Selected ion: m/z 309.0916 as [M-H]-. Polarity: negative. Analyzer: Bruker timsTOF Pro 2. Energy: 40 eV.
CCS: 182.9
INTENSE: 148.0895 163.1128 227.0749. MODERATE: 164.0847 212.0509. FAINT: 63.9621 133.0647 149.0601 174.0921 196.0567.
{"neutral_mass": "310.0987", "precursor_ion": "C14H17N2O4S-", "fragments": "227.0749 C11H15O3S-, 212.0509 C10H12O3S-, 163.1128 C11H15O-, 148.0895 C10H12O-", "formula": "C14H18N2O4S", "rdbe": "7", "groups": "methoxy; aniline nitrogen; sulfonamide; benzene ring", "smiles": "COc1cc(C)c(S(=O)(=O)Nc2ccon2)cc1C(C)C"}
